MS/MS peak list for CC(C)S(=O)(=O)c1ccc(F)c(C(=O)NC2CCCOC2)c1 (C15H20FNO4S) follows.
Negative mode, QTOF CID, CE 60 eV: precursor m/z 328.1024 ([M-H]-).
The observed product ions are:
63.963|36 O2S-
94.022|100 C6H3F-
107.015|7
110.017|8
110.019|8
157.984|27 C6H3FO2S-
